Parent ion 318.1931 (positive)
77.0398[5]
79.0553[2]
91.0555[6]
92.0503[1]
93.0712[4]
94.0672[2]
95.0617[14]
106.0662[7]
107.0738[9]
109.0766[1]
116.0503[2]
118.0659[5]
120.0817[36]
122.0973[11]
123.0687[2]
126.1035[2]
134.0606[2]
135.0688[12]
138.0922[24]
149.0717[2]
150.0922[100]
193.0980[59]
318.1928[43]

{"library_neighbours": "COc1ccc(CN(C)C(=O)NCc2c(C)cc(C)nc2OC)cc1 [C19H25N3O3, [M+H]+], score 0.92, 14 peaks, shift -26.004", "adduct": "[M+H]+", "candidate_formulas": "C11H26F3N5S (-0.9 ppm), C13H24FN5O3 (-1.6 ppm), C16H23N5O2 (+2.0 ppm), C15H28ClN3O2 (-3.7 ppm), C13H27N5O2S (-8.6 ppm); 15 CHNOPSFCl formulas within 10 ppm", "formula": "C16H23N5O2", "precursor_ion": "C16H24N5O2+", "fragments": "193.0980 C10H13N2O2+, 150.0922 C9H12NO+, 120.0817 C8H10N+", "smiles": "COc1nc(C)cc(C)c1CNC(=O)N(C)Cc1cnn(C)c1", "instrument": "Bruker timsTOF Pro 2", "collision_energy": "stepped 20/40/60 eV", "ccs": "171.2"}
